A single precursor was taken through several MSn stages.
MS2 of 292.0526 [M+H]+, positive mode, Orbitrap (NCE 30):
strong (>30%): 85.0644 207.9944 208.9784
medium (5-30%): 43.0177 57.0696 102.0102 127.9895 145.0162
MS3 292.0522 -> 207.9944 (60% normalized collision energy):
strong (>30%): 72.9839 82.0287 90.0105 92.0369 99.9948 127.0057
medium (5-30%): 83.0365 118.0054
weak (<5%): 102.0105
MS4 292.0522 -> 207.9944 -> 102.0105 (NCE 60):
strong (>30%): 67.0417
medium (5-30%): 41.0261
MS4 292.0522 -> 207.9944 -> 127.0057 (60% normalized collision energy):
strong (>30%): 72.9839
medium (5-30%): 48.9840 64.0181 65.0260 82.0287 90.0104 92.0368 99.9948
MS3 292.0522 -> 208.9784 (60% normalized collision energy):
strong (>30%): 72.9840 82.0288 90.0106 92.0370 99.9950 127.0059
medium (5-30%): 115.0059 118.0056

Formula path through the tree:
C10H15ClN3O3S+ -(C5H8O)-> C5H7ClN3O2S+ -(H3NO2S)-> C5H4ClN2+
Formula	C10H14ClN3O3S
Smiles	CC1(NS(=O)(=O)c2cc(Cl)cnc2N)CCOC1
